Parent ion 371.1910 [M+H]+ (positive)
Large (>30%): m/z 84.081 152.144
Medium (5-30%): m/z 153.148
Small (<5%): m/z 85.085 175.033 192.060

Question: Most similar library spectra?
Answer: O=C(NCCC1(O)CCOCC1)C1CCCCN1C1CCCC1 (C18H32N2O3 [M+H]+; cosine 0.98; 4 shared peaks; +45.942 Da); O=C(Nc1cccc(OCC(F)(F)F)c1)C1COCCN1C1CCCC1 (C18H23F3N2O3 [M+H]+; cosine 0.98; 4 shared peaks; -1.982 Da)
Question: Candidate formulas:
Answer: C15H30O10 (-0.5 ppm), C20H26N4OS (+2.7 ppm), C12H22F4N8O (-4.2 ppm), C17H22N8O2 (-7.7 ppm); 63 CHNOPSFCl formulas within 10 ppm
Question: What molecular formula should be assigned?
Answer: C20H26N4OS
Question: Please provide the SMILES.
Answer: O=C(NCc1nnc(-c2ccccc2)s1)C1CCCCN1C1CCCC1
Question: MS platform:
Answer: Bruker timsTOF Pro 2
Question: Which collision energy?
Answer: 40 eV
Question: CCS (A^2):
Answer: 192.2
